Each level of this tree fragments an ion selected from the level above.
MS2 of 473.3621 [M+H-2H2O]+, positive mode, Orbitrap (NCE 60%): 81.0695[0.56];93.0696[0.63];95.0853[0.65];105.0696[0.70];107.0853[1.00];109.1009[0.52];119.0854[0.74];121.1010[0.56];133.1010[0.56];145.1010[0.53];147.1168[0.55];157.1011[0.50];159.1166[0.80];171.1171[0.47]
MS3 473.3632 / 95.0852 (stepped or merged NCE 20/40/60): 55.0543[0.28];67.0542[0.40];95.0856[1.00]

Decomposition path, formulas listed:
C30H49O4+, minus C23H38O4 gives C7H11+
{"formula": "C30H52O6", "smiles": "CC(C)(O)C(O)CCC(CO)C1CCC2(C)C3=C(CC(O)C12C)C1(C)CC(O)C(O)C(C)(C)C1CC3", "name": "Fasciculol C"}
